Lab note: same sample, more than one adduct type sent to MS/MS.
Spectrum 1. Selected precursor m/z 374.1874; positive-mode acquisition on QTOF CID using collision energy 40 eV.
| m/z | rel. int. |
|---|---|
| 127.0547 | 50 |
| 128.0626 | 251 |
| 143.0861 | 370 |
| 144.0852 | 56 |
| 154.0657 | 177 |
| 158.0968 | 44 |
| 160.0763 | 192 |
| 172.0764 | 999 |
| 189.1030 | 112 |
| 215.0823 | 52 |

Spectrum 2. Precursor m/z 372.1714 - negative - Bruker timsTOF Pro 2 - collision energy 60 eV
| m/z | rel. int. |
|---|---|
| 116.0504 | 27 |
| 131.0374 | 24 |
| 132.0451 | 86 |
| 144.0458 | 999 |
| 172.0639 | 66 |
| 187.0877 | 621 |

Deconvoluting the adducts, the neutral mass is 373.1801 from 374.1874 as [M+H]+; 373.1787 from 372.1714 as [M-H]-.
Question: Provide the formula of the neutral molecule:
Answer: C23H23N3O2
Question: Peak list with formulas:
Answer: from the [M+H]+ precursor, 172.0764 C11H10NO+; 160.0763 C10H10NO+; 154.0657 C11H8N+; 143.0861 C11H11+; 128.0626 C10H8+
Question: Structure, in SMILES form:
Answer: O=C(NCC1C2Cc3ccccc3C12)N1CCC2(C1)C(=O)Nc1ccccc12
